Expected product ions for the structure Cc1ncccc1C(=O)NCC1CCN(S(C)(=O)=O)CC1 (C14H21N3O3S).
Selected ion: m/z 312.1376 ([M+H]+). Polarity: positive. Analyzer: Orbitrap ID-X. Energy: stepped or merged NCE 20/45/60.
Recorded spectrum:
65.038 Th / 6 "C5H5+" | 92.049 Th / 40 "C6H6N+" | 93.057 Th / 22 "C6H7N+" | 96.080 Th / 14 "C6H10N+" | 110.060 Th / 30 "C6H8NO+" | 120.044 Th / 100 "C7H6NO+" | 122.060 Th / 2 "C7H8NO+" | 312.138 Th / 96 "C14H22N3O3S+"
